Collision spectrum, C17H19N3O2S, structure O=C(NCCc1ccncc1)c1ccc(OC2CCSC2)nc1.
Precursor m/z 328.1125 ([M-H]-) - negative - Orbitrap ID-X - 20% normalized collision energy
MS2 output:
Mass|Relative %|label
41.9981|3|CNO-
92.0500|49|C6H6N-
223.0543|19|C10H11N2O2S-
328.1126|100|C17H18N3O2S-
